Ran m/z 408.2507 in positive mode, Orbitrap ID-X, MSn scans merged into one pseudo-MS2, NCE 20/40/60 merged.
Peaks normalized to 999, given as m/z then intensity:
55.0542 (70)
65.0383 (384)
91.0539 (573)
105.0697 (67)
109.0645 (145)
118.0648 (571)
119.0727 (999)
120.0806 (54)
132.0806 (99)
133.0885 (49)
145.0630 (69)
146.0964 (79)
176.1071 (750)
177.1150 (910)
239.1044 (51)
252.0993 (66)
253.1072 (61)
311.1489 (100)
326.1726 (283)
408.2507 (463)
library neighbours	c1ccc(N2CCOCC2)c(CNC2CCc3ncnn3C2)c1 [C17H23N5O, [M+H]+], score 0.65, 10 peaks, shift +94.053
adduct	[M+H]+
formula	C22H29N7O
fragments	326.1726 C16H20N7O+, 311.1489 C15H17N7O+, 177.1150 C11H15NO+, 176.1071 C11H14NO+, 119.0727 C8H9N+, 118.0648 C8H8N+, 91.0539 C7H7+, 65.0383 C5H5+
class	Morpholines
groups	aniline nitrogen; benzene ring; morpholine; imidazole; pyrimidine
smiles	Cc1cc(N2CCOCC2)ccc1Nc1nc(NC2CCCCC2)c2[nH]cnc2n1
